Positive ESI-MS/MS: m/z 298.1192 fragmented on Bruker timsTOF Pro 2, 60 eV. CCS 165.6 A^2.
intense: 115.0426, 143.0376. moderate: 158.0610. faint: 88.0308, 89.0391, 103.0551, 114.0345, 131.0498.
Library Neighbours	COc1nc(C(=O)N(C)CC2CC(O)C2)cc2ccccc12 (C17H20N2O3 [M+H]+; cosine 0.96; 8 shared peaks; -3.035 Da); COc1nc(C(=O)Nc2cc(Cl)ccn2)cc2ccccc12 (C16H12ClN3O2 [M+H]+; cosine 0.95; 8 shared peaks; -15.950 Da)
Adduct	[M+H]+
Formula	C16H15N3O3
Fragments	158.0610 C10H8NO+; 143.0376 C9H5NO+; 115.0426 C8H5N+; 114.0345 C8H4N+
Groups	amide, alcohol, methoxy, nitrile, benzene ring, pyridine
Smiles	COc1nc(C(=O)N2CC(O)(CC#N)C2)cc2ccccc12
Name	2-[3-hydroxy-1-(1-methoxyisoquinoline-3-carbonyl)azetidin-3-yl]acetonitrile
